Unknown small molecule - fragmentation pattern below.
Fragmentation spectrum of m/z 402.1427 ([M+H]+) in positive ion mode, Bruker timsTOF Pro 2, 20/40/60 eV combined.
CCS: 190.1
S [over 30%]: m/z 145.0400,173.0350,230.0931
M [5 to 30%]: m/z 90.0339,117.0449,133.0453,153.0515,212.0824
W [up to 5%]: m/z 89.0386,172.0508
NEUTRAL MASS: 401.1351
PRECURSOR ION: C21H19F3N3O2+
FORMULA: C21H18F3N3O2
GROUPS: amide; benzene ring; trifluoromethyl
SMILES: CC(c1cccc(C(F)(F)F)c1)N(C(=O)c1n[nH]c2ccccc2c1=O)C1CC1
